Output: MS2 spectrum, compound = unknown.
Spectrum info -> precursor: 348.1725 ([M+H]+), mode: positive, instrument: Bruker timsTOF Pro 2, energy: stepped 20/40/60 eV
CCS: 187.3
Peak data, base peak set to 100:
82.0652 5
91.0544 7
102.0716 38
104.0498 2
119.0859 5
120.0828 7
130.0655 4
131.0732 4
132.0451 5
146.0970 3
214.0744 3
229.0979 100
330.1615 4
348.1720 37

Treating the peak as [M+H]+ leaves a neutral of 348.1725 - 1.0073 = 347.1652 Da.
Formula: C18H22FN3O3, +2.0 ppm, RDBE 9 (one of 52 candidates at 10 ppm).
Annotated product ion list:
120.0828 C5H11FNO+, loss of C13H12N2O2
119.0859 C9H11+, loss of C9H12FN3O3
102.0716 C5H9FN+, loss of C13H14N2O3
91.0544 C7H7+, loss of C11H16FN3O3; benzyl/tropylium
82.0652 C5H8N+, loss of C13H15FN2O3
Annotated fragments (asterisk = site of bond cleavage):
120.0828 *N1CC(F)CC1CO
119.0859 *c1cccc(C(C)C)c1
102.0716 *CC1CC(F)CN1*
Best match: C1C(F)CN(C(=O)c2nn(-c3cccc(C(C)C)c3)cc2O)C1CO [C18H22FN3O3]
